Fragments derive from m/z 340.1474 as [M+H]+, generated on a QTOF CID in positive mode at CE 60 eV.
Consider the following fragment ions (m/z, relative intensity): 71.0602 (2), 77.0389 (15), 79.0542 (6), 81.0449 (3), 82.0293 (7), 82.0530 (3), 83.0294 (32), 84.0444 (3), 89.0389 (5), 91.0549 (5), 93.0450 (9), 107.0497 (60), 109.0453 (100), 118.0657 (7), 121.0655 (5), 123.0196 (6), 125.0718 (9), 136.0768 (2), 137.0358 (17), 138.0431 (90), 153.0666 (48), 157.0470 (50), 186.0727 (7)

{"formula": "C16H19F2N3O3", "groups": "amide; methoxy; benzene ring; pyrazole", "smiles": "c1(OC(F)F)cccc(CN(C)C(=O)c2c(C)nn(C)c2OC)c1", "name": "N-{[3-(difluoromethoxy)phenyl]methyl}-5-methoxy-N,1,3-trimethyl-1H-pyrazole-4-carboxamide"}
